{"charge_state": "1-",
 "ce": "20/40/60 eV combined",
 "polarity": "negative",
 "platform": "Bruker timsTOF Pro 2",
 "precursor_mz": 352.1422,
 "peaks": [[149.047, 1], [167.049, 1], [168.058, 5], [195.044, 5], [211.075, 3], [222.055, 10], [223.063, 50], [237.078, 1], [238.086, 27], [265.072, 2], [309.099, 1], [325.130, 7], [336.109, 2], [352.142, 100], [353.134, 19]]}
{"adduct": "[M-H]-", "formula": "C18H19N5O3", "groups": "amide, aniline nitrogen, benzene ring, morpholine, pyrimidine", "smiles": "Cc1noc2ncnc(Nc3ccc(CC(=O)N4CCOCC4)cc3)c12"}
